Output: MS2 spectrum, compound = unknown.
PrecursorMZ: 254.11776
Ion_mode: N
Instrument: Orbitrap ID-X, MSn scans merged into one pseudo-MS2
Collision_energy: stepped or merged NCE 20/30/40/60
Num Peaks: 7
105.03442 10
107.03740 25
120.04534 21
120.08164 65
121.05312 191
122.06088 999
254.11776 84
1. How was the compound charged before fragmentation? [M-H]-
2. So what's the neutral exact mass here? 255.1259
3. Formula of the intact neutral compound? C16H17NO2
4. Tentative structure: N(C(=O)CCc1ccccc1)c1cc(C)ccc1O
